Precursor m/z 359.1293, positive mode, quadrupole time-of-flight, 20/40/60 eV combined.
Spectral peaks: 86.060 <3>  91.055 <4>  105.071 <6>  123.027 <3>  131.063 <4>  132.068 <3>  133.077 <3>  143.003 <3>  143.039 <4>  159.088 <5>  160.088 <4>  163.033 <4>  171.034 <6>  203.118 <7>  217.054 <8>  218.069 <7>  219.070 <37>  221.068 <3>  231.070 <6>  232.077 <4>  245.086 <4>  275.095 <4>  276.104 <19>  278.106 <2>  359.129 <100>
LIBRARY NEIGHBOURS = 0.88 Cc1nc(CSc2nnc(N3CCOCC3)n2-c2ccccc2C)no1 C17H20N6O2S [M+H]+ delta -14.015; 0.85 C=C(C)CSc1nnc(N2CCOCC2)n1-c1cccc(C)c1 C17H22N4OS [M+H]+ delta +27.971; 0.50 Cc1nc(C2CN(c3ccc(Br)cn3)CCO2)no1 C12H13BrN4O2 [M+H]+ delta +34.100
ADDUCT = [M+H]+
FORMULA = C16H18N6O2S
GROUPS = thioether; benzene ring; morpholine
SMILES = Cc1ccc(-n2c(SCc3ncon3)nnc2N2CCOCC2)cc1
